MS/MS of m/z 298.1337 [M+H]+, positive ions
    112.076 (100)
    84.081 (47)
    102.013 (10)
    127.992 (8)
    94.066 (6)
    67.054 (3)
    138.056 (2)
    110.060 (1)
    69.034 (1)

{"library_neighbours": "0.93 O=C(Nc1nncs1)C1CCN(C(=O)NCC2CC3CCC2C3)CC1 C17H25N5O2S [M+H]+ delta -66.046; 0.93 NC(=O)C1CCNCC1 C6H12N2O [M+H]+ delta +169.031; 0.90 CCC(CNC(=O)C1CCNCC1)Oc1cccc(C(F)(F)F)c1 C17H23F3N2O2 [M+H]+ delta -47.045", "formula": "C12H19N5O2S", "precursor_ion": "C12H20N5O2S+", "fragments": "112.076 C6H10NO+, 102.013 C2H4N3S+, 84.081 C5H10N+", "diagnostic_ions": "84.081 = tetrahydropyridinium (piperidine type)", "rdbe": "6", "groups": "amide, urea, piperidine", "smiles": "CC(C)NC(=O)N1CCC(C(=O)Nc2nncs2)CC1", "name": "N1-(propan-2-yl)-N4-(1,3,4-thiadiazol-2-yl)piperidine-1,4-dicarboxamide", "instrument": "Bruker timsTOF Pro 2", "collision_energy": "40 eV", "ccs": "164.5"}
